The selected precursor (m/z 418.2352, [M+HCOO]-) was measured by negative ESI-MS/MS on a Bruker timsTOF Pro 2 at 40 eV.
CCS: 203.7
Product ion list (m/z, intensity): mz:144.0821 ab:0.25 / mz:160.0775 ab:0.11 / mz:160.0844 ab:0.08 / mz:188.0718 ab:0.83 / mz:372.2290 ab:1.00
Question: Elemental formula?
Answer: C21H31N3O3
Question: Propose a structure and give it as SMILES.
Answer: Cc1cc(C)cc(C(=O)NCC(=O)N2CCC(CN3CCOCC3)CC2)c1
